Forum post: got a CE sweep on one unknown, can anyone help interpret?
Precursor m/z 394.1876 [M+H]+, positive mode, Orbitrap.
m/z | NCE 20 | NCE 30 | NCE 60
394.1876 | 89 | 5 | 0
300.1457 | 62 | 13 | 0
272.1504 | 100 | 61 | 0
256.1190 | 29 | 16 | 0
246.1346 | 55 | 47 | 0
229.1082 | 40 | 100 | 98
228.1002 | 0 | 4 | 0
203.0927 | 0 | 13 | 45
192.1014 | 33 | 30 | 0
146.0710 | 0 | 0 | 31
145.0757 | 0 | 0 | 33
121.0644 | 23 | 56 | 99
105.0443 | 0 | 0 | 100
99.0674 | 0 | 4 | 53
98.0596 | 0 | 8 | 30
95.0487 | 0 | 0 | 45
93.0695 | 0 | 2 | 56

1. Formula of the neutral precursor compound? C21H23N5O3
2. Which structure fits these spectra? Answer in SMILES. CC(Oc1ccccc1)C(=O)NCCn1nc(-c2cccnc2)n(C2CC2)c1=O
